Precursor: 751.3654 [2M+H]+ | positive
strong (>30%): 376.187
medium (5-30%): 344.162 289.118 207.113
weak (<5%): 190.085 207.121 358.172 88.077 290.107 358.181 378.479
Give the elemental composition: C19H25N3O5
MS2 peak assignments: 376.187 C19H26N3O5+, 344.162 C18H22N3O4+, 289.118 C15H17N2O4+, 207.113 C11H15N2O2+, 190.085 C11H12NO2+
Which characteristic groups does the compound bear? amide, lactam, methoxy, benzene ring
Annotation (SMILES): COCCN1CC(C(=O)NC2CCN(c3ccccc3OC)C2=O)CC1=O
Which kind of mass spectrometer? Bruker timsTOF Pro 2
Collision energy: 40 eV
CCS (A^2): 263.9
